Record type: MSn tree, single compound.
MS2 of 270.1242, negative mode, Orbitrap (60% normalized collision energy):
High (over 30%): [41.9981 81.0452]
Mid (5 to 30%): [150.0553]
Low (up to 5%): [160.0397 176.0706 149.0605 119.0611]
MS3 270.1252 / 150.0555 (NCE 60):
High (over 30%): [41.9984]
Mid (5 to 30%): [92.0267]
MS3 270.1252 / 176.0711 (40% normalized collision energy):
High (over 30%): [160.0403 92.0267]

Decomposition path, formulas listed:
C15H16N3O2-, minus C7H8N2 gives C8H8NO2-
C15H16N3O2-, minus C5H6N2 gives C10H10NO2-
{"adduct": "[M-H]-", "formula": "C15H17N3O2", "smiles": "COc1cccc(C(=O)NC2CCc3nc[nH]c3C2)c1"}
